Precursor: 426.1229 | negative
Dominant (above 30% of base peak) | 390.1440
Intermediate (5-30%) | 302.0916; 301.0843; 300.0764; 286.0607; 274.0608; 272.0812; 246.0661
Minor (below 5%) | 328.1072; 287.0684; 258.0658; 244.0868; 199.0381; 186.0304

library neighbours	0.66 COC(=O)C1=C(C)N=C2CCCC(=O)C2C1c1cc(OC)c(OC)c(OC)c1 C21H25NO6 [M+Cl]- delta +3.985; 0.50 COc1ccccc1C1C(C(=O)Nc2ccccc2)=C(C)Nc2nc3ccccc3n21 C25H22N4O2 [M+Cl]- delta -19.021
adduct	[M+Cl]-
candidate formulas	C14H23ClFN7O3 (0.0 ppm), C22H21N3O4 (+0.7 ppm), C10H24F2N7O5P (-2.5 ppm), C13H28Cl2FN5O3 (-4.7 ppm); 53 CHNOPSFCl formulas within 5 ppm
formula	C22H21N3O4
rdbe	14
groups	aniline nitrogen; benzene ring; pyrimidine; alkyne
smiles	C#Cc1cccc(Nc2ncnc3cc4c(cc23)OCCOCCOCCO4)c1
name	Icotinib
instrument	Orbitrap ID-X, MSn scans merged into one pseudo-MS2
collision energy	merged NCE 15/20/40/60
